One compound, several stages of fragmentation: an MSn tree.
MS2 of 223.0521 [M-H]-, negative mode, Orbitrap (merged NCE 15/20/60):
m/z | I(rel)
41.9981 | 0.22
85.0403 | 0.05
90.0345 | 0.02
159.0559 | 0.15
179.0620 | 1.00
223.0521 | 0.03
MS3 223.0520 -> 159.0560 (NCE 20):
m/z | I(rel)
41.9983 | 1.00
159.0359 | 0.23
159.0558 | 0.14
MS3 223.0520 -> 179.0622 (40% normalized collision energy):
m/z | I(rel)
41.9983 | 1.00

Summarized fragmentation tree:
C10H8FN2O3- -(CHFO2)-> C9H7N2O-
C10H8FN2O3- -(CO2)-> C9H8FN2O-
What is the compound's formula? C10H9FN2O3. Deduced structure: c1cc(F)c(C(=O)O)cc1N1CCNC1=O.
